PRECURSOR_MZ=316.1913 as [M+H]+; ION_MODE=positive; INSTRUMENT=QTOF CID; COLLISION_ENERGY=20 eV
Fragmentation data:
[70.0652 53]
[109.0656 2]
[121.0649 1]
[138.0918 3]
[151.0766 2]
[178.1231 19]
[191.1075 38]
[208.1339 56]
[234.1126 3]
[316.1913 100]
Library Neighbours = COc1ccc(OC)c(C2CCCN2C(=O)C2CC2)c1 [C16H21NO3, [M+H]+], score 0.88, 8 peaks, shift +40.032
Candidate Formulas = C19H25NO3 (+1.8 ppm), C14H26ClN5O (+4.6 ppm), C13H26N5O2P (+5.1 ppm), C17H22FN5 (-6.0 ppm); 18 CHNOPSFCl formulas within 10 ppm
Formula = C19H25NO3
Diagnostic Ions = 70.0652 = pyrrolinium (proline/pyrrolidine immonium)
Groups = amide; methoxy; benzene ring; pyrrolidine
Smiles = COc1ccc(OC)c(C2CCCN2C(=O)CC2C=CCC2)c1
